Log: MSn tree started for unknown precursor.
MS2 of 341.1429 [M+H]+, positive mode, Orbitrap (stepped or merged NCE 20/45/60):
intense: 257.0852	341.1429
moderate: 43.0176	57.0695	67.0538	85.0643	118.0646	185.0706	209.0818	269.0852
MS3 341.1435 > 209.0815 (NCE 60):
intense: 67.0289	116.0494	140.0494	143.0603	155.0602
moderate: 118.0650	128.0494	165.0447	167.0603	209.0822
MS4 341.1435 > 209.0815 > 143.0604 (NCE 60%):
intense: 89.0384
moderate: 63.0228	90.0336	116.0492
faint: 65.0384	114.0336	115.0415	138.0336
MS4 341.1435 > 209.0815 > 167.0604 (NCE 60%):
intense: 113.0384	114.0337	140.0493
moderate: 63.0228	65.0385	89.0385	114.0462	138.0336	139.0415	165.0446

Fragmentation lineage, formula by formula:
C18H21N4OS+ -(C6H12OS)-> C12H9N4+ -(CH2N2)-> C11H7N2+
FORMULA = C18H20N4OS
SMILES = CSc1nc(NCC2CCCO2)c(C#N)c(-c2ccc(C)cc2)n1
